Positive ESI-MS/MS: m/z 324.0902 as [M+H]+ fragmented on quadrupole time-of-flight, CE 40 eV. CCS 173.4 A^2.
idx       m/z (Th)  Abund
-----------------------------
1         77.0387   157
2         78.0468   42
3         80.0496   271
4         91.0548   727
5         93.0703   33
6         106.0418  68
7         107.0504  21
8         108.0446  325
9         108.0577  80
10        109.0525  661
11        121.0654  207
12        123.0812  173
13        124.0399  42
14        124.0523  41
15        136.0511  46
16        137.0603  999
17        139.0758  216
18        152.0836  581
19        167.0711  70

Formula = C15H17NO5S
Smiles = COc1cc(S(=O)(=O)Nc2ccccc2O)c(OC)cc1C
